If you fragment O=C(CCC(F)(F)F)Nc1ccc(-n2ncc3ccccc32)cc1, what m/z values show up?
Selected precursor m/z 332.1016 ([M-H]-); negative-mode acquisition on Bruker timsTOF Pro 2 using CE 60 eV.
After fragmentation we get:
244.0871 → 5 = C16H10N3-; 242.0719 → 11; 218.0727 → 54 = C14H8N3-; 217.0765 → 4; 216.0569 → 33 = C14H6N3-; 215.0599 → 3; 193.0757 → 2 = C13H9N2-; 191.0618 → 21 = C13H7N2-; 142.0418 → 10; 117.0464 → 100; 102.0354 → 16 = C7H4N-
